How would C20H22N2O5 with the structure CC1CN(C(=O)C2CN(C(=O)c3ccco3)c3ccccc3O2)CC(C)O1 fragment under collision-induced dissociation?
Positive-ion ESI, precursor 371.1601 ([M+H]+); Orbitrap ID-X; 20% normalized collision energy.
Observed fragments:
intense (30-100%): 371.159 [C20H23N2O5+], 303.134 [C16H19N2O4+], 142.086 [C7H12NO2+], 95.013 [C5H3O2+]. moderate (5-30%): 275.139 [C15H19N2O3+], 228.065 [C13H10NO3+], 116.107 [C6H14NO+], 114.091 [C6H12NO+], 98.096 [C6H12N+]. faint (0-5%): 313.118 [C17H17N2O4+], 210.112.
